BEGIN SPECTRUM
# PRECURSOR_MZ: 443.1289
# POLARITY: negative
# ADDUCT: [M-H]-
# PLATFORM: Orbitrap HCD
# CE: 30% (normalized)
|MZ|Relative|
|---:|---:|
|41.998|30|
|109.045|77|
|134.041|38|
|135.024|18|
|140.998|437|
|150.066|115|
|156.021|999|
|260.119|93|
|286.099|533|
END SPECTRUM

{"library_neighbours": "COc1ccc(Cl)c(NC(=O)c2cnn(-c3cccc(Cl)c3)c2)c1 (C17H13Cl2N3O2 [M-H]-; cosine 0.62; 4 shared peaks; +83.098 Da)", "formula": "C22H22ClFN4O3", "precursor_ion": "C22H21ClFN4O3-", "rdbe": "13", "groups": "methoxy; urea; benzene ring; piperidine; aryl fluoride; aryl chloride", "smiles": "COc1ccc(Cl)cc1NC(=O)N1CCCC(c2nnc(Cc3ccc(F)cc3)o2)C1"}
